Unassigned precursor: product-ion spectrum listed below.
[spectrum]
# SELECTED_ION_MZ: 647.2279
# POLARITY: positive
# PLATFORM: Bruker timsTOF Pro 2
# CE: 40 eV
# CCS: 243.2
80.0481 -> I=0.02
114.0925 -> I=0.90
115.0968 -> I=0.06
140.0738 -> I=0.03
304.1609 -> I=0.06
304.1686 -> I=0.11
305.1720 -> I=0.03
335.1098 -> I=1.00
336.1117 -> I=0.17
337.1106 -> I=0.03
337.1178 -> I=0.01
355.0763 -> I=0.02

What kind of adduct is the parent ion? [2M+Na]+. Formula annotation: C14H15F3N4O. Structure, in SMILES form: CNC(=O)c1cnn(-c2ccc(C(F)(F)F)cn2)c1C(C)C.
